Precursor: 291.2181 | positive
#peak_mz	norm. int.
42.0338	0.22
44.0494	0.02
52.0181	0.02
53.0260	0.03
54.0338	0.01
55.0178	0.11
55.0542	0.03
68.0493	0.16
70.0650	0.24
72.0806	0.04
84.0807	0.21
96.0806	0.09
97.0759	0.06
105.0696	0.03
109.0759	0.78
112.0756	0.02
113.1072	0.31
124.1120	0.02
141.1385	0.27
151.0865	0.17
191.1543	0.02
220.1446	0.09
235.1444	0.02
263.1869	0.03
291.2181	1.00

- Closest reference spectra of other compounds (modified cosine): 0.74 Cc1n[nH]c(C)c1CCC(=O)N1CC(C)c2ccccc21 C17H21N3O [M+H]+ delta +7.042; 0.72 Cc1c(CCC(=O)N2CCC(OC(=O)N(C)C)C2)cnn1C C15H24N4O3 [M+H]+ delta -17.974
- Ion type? [M+H]+
- What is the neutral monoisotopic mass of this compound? 290.2107
- Possible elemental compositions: C16H26N4O (+0.6 ppm), C16H34S2 (+2.2 ppm), C13H27FN4O2 (-3.4 ppm)
- Anyone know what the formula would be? C16H26N4O
- Any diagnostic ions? 70.0650 = pyrrolinium (proline/pyrrolidine immonium)
- Tentative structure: Cc1[nH]nc(C)c1CCC(=O)N1CCC(N2CCCC2)C1
- Instrument: Orbitrap ID-X, MSn scans merged into one pseudo-MS2
- Energy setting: merged NCE 20/40/45/60
